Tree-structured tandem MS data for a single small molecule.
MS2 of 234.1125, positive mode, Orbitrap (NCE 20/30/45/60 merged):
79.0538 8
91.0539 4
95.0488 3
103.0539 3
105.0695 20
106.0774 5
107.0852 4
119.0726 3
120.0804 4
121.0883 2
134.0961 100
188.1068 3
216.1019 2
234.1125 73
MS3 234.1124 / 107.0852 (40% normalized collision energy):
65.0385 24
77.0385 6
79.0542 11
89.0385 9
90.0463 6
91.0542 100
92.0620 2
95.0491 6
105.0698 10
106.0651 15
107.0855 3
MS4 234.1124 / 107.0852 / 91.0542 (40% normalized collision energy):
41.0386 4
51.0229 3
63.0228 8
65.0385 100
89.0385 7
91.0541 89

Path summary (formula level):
C13H16NO3+, minus C5H5NO3 gives C8H11+, minus CH4 gives C7H7+
{"adduct": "[M+H]+", "formula": "C13H15NO3", "smiles": "Cc1cccc(N2CC(C(=O)O)CC2=O)c1C"}
